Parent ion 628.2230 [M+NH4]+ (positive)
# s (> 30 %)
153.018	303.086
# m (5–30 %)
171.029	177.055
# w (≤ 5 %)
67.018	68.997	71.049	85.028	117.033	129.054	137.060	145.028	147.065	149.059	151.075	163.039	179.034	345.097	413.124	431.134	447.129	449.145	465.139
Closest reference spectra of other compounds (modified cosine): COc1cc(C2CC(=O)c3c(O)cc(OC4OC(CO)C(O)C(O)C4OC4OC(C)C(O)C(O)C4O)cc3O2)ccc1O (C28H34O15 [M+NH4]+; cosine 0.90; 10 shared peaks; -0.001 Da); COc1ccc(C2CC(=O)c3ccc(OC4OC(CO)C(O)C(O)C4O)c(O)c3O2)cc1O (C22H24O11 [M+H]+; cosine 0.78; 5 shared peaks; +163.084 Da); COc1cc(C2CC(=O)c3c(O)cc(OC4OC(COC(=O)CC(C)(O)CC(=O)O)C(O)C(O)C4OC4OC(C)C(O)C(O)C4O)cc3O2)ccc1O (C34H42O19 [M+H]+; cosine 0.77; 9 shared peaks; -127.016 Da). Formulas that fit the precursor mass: C20H29F3N10O7S (-0.3 ppm), C28H34O15 (-1.0 ppm), C34H23FN8O3 (+2.4 ppm), C31H32F5O5P (-2.6 ppm), C36H29ClF6 (+4.9 ppm); 449 CHNOPSFCl formulas within 5 ppm. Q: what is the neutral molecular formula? C28H34O15. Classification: Phenylpropanoids and polyketides > Flavonoids > Flavonoid glycosides. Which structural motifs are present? ketone, phenol, alcohol, methoxy, glycoside, benzene ring. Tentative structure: OC1C(C)OC(OCC2OC(Oc3cc(O)c4c(c3)OC(c3ccc(OC)c(O)c3)CC4=O)C(O)C(O)C2O)C(O)C1O. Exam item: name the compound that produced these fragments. hesperidin. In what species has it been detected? Citrus reticulata, Citrus deliciosa and 56 more. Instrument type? Orbitrap ID-X. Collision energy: NCE 15/20/60 merged.
